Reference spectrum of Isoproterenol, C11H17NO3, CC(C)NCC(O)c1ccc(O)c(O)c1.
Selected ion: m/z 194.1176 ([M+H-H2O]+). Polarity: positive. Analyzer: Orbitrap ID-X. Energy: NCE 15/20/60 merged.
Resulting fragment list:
m/z:
41.038 77.038 79.054 81.033 95.049 106.065 107.049 109.028 134.060 135.044 152.070 194.117
I:
0.02 0.04 0.15 0.04 0.11 0.06 0.30 0.02 0.04 0.10 0.52 1.00
